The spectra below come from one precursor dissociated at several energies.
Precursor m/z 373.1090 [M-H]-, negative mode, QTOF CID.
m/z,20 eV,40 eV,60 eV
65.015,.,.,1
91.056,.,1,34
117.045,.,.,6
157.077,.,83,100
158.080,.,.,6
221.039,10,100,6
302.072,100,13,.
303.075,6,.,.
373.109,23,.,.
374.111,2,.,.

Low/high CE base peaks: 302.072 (C13H12N5O2S-) / 157.077 (C10H9N2-).
1. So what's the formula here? C16H18N6O3S
2. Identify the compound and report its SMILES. C(CC(N)=O)n1ccc(NS(=O)(=O)c2cnn(Cc3ccccc3)c2)n1
